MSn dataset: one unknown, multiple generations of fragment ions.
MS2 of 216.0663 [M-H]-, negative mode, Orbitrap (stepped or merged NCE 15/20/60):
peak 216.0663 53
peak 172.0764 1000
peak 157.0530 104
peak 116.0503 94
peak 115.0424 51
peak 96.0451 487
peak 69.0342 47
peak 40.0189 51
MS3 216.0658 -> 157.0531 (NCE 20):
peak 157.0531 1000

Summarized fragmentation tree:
C12H10NO3- -(C2H3O2)-> C10H7NO-
{"formula": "C12H11NO3", "smiles": "CCc1onc(-c2ccccc2)c1C(=O)O"}
